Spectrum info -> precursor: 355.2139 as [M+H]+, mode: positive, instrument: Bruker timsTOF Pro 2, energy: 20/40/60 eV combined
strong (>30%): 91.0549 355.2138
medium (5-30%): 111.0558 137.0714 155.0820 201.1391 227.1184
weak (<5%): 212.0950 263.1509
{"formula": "C20H26N4O2", "groups": "amide, tertiary amine, benzene ring, morpholine, pyrrolidine, pyrazole", "smiles": "CCc1cc(C(=O)N2CC3OCCN(Cc4ccccc4)C3C2)n(C)n1"}
